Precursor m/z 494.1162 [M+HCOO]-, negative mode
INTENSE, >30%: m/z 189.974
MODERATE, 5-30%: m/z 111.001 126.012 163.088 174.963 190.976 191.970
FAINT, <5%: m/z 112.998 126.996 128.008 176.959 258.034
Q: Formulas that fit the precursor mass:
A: C21H24ClN3O4S (+0.9 ppm), C15H25ClN7O3PS (+3.2 ppm), C15H26Cl2F5NO4 (+4.7 ppm), C17H30Cl2FNO5S (-5.7 ppm), C16H29Cl2NO9 (-8.8 ppm); 278 CHNOPSFCl formulas within 10 ppm
Q: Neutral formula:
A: C21H24ClN3O4S
Q: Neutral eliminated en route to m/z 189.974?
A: C16H20N2O4
Q: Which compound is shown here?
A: N-benzyl-2-{[1-(4-chlorobenzenesulfonyl)piperidin-4-yl]formamido}acetamide
Q: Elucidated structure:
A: O=C(CNC(=O)C1CCN(S(=O)(=O)c2ccc(Cl)cc2)CC1)NCc1ccccc1
Q: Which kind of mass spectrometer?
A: Bruker timsTOF Pro 2
Q: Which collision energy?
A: 60 eV
Q: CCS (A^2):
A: 209.4
